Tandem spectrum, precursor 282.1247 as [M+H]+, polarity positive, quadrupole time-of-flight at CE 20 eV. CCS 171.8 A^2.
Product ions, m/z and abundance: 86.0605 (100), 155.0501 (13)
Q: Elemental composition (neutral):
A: C16H15N3O2
Q: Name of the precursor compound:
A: 3-[5-(naphthalen-1-yl)-1,2,4-oxadiazol-3-yl]morpholine
Q: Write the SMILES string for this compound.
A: n1c(C2COCCN2)noc1-c1cccc2ccccc12
